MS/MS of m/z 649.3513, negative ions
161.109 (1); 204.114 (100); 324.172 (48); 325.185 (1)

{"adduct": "[2M-H]-", "formula": "C19H23N3O2", "fragments": "324.172 C19H22N3O2-; 204.114 C11H14N3O-", "smiles": "Cc1cc(CNC(=O)C2C3CCC2(c2ccnn2C)C3)ccc1O", "name": "N-[(4-hydroxy-3-methylphenyl)methyl]-1-(1-methyl-1H-pyrazol-5-yl)bicyclo[2.1.1]hexane-5-carboxamide", "instrument": "Bruker timsTOF Pro 2", "collision_energy": "stepped 20/40/60 eV", "ccs": "251.7"}
